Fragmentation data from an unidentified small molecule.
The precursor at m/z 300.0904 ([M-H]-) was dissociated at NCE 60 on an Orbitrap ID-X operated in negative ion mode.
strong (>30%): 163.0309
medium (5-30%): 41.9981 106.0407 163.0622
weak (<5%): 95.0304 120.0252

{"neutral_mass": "301.0975", "formula": "C14H12FN5O2", "smiles": "Cc1cc(-c2nnc(NC(=O)c3ccc(F)cc3)o2)n(C)n1"}
